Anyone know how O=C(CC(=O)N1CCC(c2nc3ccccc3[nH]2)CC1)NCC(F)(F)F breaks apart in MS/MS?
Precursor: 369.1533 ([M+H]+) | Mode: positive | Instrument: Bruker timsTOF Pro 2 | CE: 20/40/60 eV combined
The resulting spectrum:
(82.065,0.04) (C5H8N+),
(107.061,0.05) (C6H7N2+),
(119.061,0.08) (C7H7N2+),
(131.061,0.02) (C8H7N2+),
(156.069,0.02),
(157.077,0.05) (C10H9N2+),
(158.084,0.06) (C10H10N2+),
(169.077,0.03),
(170.084,0.04) (C11H10N2+),
(185.108,0.26),
(200.119,0.08),
(202.135,1.00),
(228.114,0.25),
(270.124,0.16) (C15H16N3O2+),
(369.154,0.31) (C17H20F3N4O2+)
